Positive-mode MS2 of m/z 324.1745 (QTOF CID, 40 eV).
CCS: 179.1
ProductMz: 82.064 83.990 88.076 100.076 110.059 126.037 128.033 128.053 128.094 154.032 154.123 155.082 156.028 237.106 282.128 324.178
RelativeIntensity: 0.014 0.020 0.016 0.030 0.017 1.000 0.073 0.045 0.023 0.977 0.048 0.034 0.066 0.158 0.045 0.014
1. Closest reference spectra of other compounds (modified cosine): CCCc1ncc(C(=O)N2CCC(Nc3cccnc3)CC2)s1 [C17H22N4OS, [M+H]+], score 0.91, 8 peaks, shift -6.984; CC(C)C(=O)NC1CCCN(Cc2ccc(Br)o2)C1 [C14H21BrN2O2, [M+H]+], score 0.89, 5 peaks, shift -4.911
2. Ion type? [M+H]+
3. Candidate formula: C16H25N3O2S
4. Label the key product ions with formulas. 237.106 C12H17N2OS+; 154.032 C7H8NOS+; 126.037 C6H8NS+
5. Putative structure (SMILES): CCCc1ncc(C(=O)N2CC(C)C(N3CCOCC3)C2)s1
